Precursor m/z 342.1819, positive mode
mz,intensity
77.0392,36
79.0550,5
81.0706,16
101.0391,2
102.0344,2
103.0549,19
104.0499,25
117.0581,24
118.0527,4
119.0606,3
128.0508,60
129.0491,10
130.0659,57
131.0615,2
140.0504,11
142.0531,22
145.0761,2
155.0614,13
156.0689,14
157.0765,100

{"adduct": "[M+H]+", "candidate_formulas": "C19H23N3O3 (+2.0 ppm), C17H25F2N3S (+2.6 ppm), C16H30ClF2NS (-2.7 ppm), C14H29F2N3S2 (-7.2 ppm); 42 CHNOPSFCl formulas within 10 ppm", "formula": "C19H23N3O3", "fragments": "157.0765 C10H9N2+; 156.0689 C10H8N2+; 155.0614 C10H7N2+; 142.0531 C9H6N2+; 140.0504 C10H6N+; 128.0508 C9H6N+; 81.0706 C6H9+; 77.0392 C6H5+", "rdbe": "10", "smiles": "CN(Cc1cnn(-c2ccccc2)c1)C(=O)C1CCCC(C(=O)O)C1", "instrument": "Bruker timsTOF Pro 2", "collision_energy": "60 eV", "ccs": "184.7"}
